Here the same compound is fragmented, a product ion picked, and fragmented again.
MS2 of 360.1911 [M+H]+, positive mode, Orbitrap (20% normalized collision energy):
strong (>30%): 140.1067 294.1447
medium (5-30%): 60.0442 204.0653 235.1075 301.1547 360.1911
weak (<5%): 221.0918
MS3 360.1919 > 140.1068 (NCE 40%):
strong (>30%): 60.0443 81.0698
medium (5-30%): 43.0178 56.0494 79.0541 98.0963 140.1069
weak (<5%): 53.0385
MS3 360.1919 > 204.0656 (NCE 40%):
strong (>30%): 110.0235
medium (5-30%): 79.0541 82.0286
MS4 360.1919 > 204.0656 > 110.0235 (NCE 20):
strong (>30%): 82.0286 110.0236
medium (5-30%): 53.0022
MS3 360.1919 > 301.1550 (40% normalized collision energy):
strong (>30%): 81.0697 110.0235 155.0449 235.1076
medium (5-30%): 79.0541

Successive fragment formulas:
C19H26N3O4+ -(C11H12N2O3)-> C8H14NO+
C19H26N3O4+ -(C8H16N2O)-> C11H10NO3+ -(C6H6O)-> C5H4NO2+
C19H26N3O4+ -(C2H5NO)-> C17H21N2O3+
{"formula": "C19H25N3O4", "smiles": "CC(=O)NC1CCC(NC(=O)CN2C(=O)C3C4C=CC(C4)C3C2=O)CC1"}
